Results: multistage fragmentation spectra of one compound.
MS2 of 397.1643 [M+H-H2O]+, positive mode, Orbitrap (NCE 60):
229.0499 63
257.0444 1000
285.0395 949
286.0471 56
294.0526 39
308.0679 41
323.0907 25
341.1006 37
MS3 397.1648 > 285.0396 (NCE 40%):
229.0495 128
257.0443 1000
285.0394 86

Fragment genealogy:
C23H25O6+ -(C8H16)-> C15H9O6+
Formula	C23H26O7
Name	Garcinone C
Smiles	CC(C)=CCc1c(O)cc2oc3cc(O)c(O)c(CCC(C)(C)O)c3c(=O)c2c1O
